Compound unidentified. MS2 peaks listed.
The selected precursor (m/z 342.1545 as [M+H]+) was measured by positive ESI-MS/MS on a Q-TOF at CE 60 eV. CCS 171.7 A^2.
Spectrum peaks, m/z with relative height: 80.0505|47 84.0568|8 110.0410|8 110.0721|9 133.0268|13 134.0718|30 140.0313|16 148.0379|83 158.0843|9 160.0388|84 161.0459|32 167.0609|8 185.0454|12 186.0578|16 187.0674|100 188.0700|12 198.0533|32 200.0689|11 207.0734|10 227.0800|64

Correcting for [M+H]+, the parent compound comes out at 342.1545 - 1.0073 = 341.1472 Da.
Neutral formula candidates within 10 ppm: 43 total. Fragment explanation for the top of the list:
C11H20N9O2P -1.6 ppm, 93%
C12H20ClN9O -2.1 ppm, 93%
C15H18F3N5O +2.6 ppm, 97%
C13H23N7S2 +4.7 ppm, 90%
Given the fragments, C15H18F3N5O is the most plausible formula (+2.6 ppm; RDBE 8).
Key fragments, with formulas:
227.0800 C11H10F3N2+, loss of C4H9N3O
200.0689 C10H9F3N+, loss of C5H10N4O
198.0533 C10H7F3N+, loss of C5H12N4O
160.0388 C7H5F3N+, loss of C8H14N4O
148.0379 C6H5F3N+, loss of C9H14N4O
134.0718 C7H8N3+, loss of C8H11F3N2O
84.0568 C3H6N3+, loss of C12H13F3N2O
Final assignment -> 2-{[(2S,4R)-4-methoxy-2-(3-methyl-1H-1,2,4-triazol-5-yl)pyrrolidin-1-yl]methyl}-3-(trifluoromethyl)pyridine, C15H18F3N5O, COC1CC(c2nc(C)n[nH]2)N(Cc2ncccc2C(F)(F)F)C1
